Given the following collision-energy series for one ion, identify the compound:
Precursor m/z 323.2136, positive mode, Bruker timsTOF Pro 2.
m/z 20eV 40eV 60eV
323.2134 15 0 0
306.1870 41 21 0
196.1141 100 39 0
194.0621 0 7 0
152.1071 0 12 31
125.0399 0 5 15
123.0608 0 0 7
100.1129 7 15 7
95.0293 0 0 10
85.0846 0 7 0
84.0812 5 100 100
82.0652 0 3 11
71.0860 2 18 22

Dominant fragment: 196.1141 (C11H15FNO+) at low energy, 84.0812 (C5H10N+) at high energy.
Adduct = [M+H]+
Fragments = 306.1870 C18H25FNO2+; 196.1141 C11H15FNO+; 152.1071 C9H14NO+; 125.0399 C7H6FO+; 100.1129 C6H14N+; 84.0812 C5H10N+; 82.0652 C5H8N+; 71.0860 C5H11+
Formula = C18H27FN2O2
Smiles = CCC(CC)(CN)C(=O)N1CCC(Oc2ccc(F)cc2)CC1
Name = 2-(aminomethyl)-2-ethyl-1-[4-(4-fluorophenoxy)piperidin-1-yl]butan-1-one
